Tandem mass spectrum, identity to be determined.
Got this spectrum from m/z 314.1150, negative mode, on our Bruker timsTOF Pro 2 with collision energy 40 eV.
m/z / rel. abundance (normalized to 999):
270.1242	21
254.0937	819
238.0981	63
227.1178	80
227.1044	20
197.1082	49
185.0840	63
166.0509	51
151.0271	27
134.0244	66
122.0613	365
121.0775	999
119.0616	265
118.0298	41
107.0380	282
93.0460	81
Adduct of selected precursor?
[M-H]-
Composition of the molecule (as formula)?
C16H17N3O4
Which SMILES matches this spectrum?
c1(C(=O)O)ccc(NC(=O)c2n[nH]c3c2CCCC3)cc1OC
What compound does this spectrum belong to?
2-methoxy-4-(4,5,6,7-tetrahydro-1H-indazole-3-amido)benzoic acid
